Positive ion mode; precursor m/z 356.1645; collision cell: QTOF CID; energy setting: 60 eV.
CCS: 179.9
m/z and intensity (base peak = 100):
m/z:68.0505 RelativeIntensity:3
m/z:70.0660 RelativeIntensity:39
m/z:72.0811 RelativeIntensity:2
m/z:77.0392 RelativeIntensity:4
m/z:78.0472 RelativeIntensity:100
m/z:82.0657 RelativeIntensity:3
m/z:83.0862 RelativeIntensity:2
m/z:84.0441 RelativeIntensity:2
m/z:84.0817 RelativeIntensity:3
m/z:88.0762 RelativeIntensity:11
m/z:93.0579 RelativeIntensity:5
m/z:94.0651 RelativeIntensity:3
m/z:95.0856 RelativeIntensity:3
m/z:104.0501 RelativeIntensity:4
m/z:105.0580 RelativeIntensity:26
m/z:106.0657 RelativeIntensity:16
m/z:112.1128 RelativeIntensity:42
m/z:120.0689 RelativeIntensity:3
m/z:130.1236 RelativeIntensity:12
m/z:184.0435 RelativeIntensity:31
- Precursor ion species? [M+H]+
- What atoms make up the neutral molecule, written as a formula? C16H25N3O4S
- Identify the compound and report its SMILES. CCC1CN(C(=O)NCc2cccc(NS(C)(=O)=O)c2)CC(C)O1
